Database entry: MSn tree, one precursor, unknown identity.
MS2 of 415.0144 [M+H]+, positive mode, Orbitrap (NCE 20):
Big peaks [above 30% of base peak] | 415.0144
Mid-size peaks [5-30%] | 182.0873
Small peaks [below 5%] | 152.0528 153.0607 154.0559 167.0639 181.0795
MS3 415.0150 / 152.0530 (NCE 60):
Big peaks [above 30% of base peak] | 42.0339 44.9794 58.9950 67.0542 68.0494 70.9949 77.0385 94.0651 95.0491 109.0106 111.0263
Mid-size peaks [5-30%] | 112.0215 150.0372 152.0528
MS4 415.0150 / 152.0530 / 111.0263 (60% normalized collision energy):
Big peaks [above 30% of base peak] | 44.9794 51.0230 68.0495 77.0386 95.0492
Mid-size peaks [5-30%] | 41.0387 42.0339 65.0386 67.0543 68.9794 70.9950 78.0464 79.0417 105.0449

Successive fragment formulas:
C16H20BrN2O2S2+, minus C8H10BrNO2S gives C8H10NS+, minus C2H3N gives C6H7S+
What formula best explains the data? C16H19BrN2O2S2
Proposed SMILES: Cc1ccc(Br)c(S(=O)(=O)N(C)C2CCCc3nc(C)sc32)c1
